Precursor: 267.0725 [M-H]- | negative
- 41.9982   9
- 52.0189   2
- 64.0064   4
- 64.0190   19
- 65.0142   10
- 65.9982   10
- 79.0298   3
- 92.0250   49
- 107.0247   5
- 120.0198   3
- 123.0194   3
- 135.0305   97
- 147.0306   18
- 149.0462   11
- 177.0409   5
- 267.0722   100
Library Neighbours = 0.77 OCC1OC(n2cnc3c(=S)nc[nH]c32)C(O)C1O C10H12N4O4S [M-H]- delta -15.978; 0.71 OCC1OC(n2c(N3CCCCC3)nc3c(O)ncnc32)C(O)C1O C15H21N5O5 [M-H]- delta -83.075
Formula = C10H12N4O5
Precursor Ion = C10H11N4O5-
Fragments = 177.0409 C7H5N4O2-, 147.0306 C6H3N4O-, 120.0198 C5H2N3O-
Class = Nucleosides, nucleotides, and analogues / Pyrazolo3,4-dpyrimidine glycosides
Smiles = OCC1OC(n2ncc3c(O)ncnc32)C(O)C1O
Instrument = Orbitrap ID-X, MSn scans merged into one pseudo-MS2
Collision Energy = merged NCE 20/40/45/60
